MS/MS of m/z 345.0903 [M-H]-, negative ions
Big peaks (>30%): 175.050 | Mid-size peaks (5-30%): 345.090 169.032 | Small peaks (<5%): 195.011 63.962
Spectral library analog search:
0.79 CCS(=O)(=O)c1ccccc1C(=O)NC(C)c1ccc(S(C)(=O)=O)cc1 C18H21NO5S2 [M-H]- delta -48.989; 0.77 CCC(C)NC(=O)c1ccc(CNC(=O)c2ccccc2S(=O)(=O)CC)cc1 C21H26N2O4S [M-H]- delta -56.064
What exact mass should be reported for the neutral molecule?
346.0987
Anyone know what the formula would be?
C17H18N2O4S
Exercise: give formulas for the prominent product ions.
175.050 C9H7N2O2-; 169.032 C8H9O2S-
Annotation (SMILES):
c1(CS(=O)(=O)CC(=O)Nc2cccc(NC(C)=O)c2)ccccc1
Compound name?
N-[3-(acetylamino)phenyl]-2-(benzylsulfonyl)acetamide
Which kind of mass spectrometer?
Orbitrap ID-X
Energy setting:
15% (normalized)
